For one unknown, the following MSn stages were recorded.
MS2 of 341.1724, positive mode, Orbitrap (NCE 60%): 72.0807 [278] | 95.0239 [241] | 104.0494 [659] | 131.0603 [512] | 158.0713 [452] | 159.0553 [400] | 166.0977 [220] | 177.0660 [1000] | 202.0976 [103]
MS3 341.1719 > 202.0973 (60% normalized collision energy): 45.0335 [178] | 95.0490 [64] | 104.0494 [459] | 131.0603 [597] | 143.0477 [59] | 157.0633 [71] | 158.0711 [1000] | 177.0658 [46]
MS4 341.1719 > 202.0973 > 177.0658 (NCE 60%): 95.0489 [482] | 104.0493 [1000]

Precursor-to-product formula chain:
C17H21N6O2+ -(C6H9N3O)-> C11H12N3O+
Adduct: [M+H]+
Formula: C17H20N6O2
Smiles: c1(C(=O)NCCN(CC)C(=O)c2cc(C)cc3cn[nH]c23)ccn[nH]1
